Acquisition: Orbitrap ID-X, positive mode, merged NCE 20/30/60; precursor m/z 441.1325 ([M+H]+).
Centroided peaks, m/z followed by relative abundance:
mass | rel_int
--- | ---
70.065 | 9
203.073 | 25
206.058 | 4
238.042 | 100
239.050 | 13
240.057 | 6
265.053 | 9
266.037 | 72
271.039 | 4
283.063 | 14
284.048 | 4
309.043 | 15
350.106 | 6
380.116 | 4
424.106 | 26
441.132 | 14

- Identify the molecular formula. C22H21ClN4O4
- Structure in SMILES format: NC(=O)NCCCC(NC(=O)c1cc(-c2ccc(Cl)cc2)nc2ccccc12)C(=O)O
- Identify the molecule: EiM08-22269
